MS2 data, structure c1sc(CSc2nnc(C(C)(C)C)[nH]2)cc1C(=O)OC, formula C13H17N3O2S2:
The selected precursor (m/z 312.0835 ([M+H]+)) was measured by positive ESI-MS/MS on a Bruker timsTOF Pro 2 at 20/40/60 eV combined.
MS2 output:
strong (>30%): 125.006 155.017
medium (5-30%): 97.011
weak (<5%): 94.996 312.085
Ion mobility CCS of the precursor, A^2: 168.2
